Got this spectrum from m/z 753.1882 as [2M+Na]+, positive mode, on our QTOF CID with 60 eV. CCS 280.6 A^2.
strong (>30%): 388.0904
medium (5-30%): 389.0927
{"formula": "C20H16FN3OS"}
